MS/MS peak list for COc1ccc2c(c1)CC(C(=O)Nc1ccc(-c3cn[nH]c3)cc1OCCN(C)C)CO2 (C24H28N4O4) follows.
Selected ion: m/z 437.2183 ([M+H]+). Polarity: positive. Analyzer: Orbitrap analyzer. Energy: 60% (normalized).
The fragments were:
# abundant
72.080
# less abundant
70.065
# low abundance
44.049
